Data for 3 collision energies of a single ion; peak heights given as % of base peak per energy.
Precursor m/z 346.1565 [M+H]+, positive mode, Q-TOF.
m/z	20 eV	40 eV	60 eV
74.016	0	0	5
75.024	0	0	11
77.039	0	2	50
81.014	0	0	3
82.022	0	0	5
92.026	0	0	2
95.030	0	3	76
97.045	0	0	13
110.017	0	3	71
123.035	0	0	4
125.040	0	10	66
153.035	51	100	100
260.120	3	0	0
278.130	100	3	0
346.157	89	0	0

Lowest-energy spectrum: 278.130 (C14H17FN3O2+) on top. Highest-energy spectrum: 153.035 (C8H6FO2+) on top.
Fragments	278.130 C14H17FN3O2+; 153.035 C8H6FO2+; 125.040 C7H6FO+; 97.045 C6H6F+; 95.030 C6H4F+; 77.039 C6H5+
Formula	C18H20FN3O3
Smiles	C1C(c2noc(C3CC3)n2)CCCN1C(=O)c1cccc(OC)c1F
